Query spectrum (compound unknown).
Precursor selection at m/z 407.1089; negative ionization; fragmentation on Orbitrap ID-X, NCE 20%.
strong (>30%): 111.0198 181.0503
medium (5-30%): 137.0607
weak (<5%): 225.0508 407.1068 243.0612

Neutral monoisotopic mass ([M-H]-): 407.1089 + 1.0073 = 408.1162 Da
99 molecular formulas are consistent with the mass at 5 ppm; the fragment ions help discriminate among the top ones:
C13H21ClN6O7 +0.4 ppm, 100%
C12H21N6O8P +0.8 ppm, 100%
C18H20N2O9 -1.7 ppm, 99%
Tied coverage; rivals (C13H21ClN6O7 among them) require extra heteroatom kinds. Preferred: C18H20N2O9, -1.7 ppm, RDBE 10.
Fragment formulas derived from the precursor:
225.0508 C9H9N2O5-, loss of C9H10O4
181.0503 C9H9O4-, loss of C9H10N2O5
137.0607 C8H9O2-, loss of C10H10N2O7
111.0198 C4H3N2O2-, loss of C14H16O7
These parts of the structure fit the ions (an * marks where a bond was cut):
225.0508 *C1C(O)C(CO)OC1n1ccc(=O)[nH]c1=O
181.0503 *OC(=O)c1c(C)cc(O)cc1OC
137.0607 *c1c(C)cc(O)cc1OC
111.0198 *n1ccc(=O)[nH]c1=O
The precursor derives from Kipukasin H (C18H20N2O9), SMILES COc1cc(O)cc(C)c1C(=O)OC1C(O)C(CO)OC1n1ccc(=O)[nH]c1=O.
What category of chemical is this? Nucleosides, nucleotides, and analogues / Pyrimidine nucleosides
